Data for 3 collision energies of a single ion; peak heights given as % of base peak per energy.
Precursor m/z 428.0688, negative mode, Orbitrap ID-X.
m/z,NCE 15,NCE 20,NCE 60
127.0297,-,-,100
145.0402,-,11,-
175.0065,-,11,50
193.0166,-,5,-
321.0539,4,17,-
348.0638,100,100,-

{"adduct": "[M+Cl]-", "fragments": "321.0539 C17H10ClN4O-; 175.0065 C9H4ClN2-; 145.0402 C8H5N2O-; 127.0297 C8H3N2-", "formula": "C20H16ClN5O2", "class": "Benzene and substituted derivatives / Benzonitriles", "smiles": "Cc1c(NC(c2nnc(-c3ccc(C#N)cc3)o2)C(C)O)ccc(C#N)c1Cl"}
